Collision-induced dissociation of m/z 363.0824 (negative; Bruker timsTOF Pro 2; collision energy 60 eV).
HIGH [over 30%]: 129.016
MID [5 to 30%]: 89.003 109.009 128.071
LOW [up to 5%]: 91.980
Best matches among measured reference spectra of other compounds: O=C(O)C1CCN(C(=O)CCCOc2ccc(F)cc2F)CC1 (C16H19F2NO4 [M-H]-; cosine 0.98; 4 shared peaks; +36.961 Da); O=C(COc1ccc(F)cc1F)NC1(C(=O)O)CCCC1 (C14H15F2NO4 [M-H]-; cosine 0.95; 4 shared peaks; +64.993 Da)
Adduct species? [M-H]-
Elemental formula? C14H18F2N2O5S
Give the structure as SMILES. Fc1cc(F)ccc1OCCNS(=O)(=O)N1CCC(C(=O)O)CC1
